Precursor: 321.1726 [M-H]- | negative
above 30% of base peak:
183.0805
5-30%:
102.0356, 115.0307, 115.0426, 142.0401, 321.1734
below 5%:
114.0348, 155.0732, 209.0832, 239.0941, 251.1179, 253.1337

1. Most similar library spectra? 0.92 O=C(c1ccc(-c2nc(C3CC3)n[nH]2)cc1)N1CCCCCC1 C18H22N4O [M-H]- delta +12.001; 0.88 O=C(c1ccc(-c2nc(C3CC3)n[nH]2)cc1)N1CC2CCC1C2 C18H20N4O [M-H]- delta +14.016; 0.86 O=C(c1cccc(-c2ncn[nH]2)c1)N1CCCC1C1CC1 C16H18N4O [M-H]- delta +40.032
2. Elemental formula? C19H22N4O
3. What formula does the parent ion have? C19H21N4O-
4. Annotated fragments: 183.0805 C13H11O-; 142.0401 C8H4N3-; 102.0356 C7H4N-
5. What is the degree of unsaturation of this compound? 11
6. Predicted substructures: amide, benzene ring, pyrrolidine
7. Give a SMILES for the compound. O=C(c1ccc(-c2nc(C3CC3)n[nH]2)cc1)N1CC2CCCC2C1
8. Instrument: Bruker timsTOF Pro 2
9. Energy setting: 60 eV
10. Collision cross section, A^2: 192.8
